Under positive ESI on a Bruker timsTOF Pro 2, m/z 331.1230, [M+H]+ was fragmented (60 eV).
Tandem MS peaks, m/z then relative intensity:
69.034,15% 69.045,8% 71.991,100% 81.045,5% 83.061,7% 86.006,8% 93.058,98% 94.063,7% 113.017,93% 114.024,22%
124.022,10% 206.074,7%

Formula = C16H18N4O2S
Groups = amide, benzene ring, imidazole
Smiles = C(=O)(NCC(=O)Nc1ccc(Sc2nccn2C)cc1)C1CC1
